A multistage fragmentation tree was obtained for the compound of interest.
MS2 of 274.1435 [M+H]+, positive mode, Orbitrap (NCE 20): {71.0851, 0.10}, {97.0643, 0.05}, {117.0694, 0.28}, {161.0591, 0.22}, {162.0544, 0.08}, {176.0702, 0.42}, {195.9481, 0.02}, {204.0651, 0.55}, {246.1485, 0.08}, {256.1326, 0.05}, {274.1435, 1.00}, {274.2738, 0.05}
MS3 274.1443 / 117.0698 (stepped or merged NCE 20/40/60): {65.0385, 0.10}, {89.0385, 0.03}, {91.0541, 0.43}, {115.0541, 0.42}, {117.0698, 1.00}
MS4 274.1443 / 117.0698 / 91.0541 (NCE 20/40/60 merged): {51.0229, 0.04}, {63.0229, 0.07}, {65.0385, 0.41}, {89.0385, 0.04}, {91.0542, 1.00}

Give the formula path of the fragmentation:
C16H20NO3+, minus C7H11NO3 gives C9H9+, minus C2H2 gives C7H7+
{"formula": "C16H19NO3", "smiles": "CCC1(C(=O)N2CCc3c(cccc3C(=O)O)C2)CC1", "name": "2-(1-ethylcyclopropanecarbonyl)-1,2,3,4-tetrahydroisoquinoline-5-carboxylic acid"}
